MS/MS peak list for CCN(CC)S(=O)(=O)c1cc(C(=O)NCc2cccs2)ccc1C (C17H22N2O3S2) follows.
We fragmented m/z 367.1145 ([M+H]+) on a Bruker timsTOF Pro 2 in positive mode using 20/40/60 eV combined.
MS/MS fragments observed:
mzs = [91.055, 97.012, 119.050, 135.045, 151.993, 178.124, 183.012, 254.086];
intensities = [4, 85, 6, 4, 4, 2, 8, 100];
ion = ["C7H7+", "C5H5S+", "C8H7O+", "", "C7H4O2S+", "", "C8H7O3S+", "C12H16NO3S+"]
Collision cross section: 189.9
